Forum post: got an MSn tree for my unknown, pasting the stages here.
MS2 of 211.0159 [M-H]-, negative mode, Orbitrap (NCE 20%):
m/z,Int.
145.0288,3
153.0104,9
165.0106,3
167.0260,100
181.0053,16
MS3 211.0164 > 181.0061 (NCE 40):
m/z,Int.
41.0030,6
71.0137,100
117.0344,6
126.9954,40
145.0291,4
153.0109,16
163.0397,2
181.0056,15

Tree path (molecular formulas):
C10H8ClO3- -(CH2O)-> C9H6ClO2-
Formula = C10H9ClO3
Smiles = O=C(O)C1CCOc2ccc(Cl)cc21
